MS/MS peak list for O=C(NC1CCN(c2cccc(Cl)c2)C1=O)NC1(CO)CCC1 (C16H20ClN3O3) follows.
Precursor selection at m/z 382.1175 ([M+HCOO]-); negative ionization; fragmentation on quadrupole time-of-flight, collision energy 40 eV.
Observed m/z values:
strong (>30%): 126.012 336.112
medium (5-30%): 98.025 123.093 126.056 169.099 179.038 181.099 182.071 192.023 209.050 209.092 235.028 245.048 262.111 291.092
